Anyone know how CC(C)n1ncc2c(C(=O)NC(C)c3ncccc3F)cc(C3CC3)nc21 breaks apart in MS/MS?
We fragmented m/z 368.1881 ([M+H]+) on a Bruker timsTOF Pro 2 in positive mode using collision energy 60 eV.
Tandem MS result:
High (> 30 %): m/z 124.0562 [C7H7FN+] 158.0719 159.0794 201.1142
Mid (5–30 %): m/z 77.0389 98.0406 [C5H5FN+] 103.0544 104.0499 [C7H6N+] 131.0611 132.0672 139.0667 [C7H8FN2+] 157.0642 160.0865 [C9H10N3+] 174.1031 [C10H12N3+] 200.1192 203.0932 [C10H11N4O+]
Ion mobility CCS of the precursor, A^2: 196.6
